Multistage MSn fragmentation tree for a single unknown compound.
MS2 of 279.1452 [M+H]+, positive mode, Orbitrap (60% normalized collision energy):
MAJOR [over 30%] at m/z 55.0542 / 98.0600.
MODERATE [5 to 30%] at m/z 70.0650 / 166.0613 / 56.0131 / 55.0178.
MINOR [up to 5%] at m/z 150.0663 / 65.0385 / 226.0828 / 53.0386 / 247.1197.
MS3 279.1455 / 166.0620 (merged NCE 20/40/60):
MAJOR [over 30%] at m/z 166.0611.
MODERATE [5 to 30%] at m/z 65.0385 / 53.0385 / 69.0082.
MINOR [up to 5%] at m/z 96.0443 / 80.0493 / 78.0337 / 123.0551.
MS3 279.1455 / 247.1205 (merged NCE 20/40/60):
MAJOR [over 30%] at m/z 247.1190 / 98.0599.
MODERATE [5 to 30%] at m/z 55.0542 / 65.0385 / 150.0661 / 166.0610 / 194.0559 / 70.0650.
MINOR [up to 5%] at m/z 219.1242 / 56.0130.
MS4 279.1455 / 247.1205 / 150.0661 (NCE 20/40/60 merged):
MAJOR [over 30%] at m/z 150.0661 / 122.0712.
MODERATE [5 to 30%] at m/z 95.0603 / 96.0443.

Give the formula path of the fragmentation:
C13H19N4O3+, minus C6H11NO gives C7H8N3O2+
C13H19N4O3+, minus CH4O gives C12H15N4O2+, minus C5H7NO gives C7H8N3O+
{"formula": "C13H18N4O3", "smiles": "COC(=O)C1CCc2nnc(C(=O)N3CCCC3)n2C1"}
